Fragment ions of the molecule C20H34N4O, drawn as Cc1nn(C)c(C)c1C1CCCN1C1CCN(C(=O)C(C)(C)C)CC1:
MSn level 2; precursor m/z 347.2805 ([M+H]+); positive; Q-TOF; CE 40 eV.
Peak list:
s above 30% of base peak | 163.1237,165.1392
m 5-30% | 110.0965,123.0920,148.0996,220.1816
w below 5% | 122.0970,137.1077,147.0921,161.1075,246.1963
CCS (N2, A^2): 186.5
